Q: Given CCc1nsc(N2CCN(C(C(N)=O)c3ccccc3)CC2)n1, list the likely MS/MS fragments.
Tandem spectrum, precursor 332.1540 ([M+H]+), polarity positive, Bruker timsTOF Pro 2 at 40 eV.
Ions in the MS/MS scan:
moderate:
79.054,127.033,134.061,182.076,183.071,199.102,287.133
intense:
106.066
Collision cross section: 182.0
